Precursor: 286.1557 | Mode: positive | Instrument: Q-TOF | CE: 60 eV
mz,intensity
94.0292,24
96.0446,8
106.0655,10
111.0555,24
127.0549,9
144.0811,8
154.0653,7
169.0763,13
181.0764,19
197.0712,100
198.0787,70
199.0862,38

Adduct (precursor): [M+H]+
Candidate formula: C16H19N3O2
Predicted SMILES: CCCOc1cncc(NC(=O)C(N)c2ccccc2)c1
